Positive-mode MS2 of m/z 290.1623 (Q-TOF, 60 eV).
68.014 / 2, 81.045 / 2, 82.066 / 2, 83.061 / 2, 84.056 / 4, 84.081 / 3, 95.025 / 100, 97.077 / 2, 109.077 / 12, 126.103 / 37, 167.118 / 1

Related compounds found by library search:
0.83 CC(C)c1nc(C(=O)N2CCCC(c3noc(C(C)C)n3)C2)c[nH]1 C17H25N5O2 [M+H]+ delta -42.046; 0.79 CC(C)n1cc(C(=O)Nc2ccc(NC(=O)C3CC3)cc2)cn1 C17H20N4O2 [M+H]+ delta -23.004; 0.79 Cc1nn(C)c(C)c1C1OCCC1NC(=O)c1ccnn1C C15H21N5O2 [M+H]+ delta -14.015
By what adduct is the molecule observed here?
[M+H]+
Neutral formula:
C14H19N5O2
Notes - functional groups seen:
amide; piperidine; imidazole
Deduced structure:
CC(C)c1nc(C2CCCN(C(=O)c3cnc[nH]3)C2)no1
Proposed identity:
1-(1H-imidazole-5-carbonyl)-3-[5-(propan-2-yl)-1,2,4-oxadiazol-3-yl]piperidine
